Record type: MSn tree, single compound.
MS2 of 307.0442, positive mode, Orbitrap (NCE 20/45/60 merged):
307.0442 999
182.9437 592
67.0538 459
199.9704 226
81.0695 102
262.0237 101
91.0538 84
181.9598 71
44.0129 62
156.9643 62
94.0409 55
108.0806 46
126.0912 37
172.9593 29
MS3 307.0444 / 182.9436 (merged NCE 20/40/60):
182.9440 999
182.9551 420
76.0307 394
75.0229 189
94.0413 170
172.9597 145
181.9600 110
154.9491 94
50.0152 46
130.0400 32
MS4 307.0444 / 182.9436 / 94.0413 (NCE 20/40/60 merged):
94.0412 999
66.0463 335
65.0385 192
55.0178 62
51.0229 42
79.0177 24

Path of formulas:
C14H16BrN2O+, minus C7H12N2 gives C7H4BrO+
What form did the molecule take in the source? [M+H]+. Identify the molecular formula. C14H15BrN2O. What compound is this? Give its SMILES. O=C(NN=C1CC2CCC1C2)c1ccccc1Br.
